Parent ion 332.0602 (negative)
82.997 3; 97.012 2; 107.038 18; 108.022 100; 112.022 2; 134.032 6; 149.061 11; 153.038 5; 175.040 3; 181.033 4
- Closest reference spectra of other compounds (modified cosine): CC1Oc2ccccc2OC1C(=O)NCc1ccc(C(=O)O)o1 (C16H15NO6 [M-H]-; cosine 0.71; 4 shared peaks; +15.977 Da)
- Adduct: [M-H]-
- Candidate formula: C16H15NO5S
- Product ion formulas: 181.033 C9H9O2S-; 149.061 C9H9O2-; 108.022 C6H4O2-
- Compute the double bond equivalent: 10
- What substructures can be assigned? carboxylic acid; amide; benzene ring; thiophene
- Translate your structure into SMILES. CC1Oc2ccccc2OC1C(=O)NCc1ccc(C(=O)O)s1
- Which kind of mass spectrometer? Bruker timsTOF Pro 2
- Which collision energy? 40 eV
- CCS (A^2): 170.9
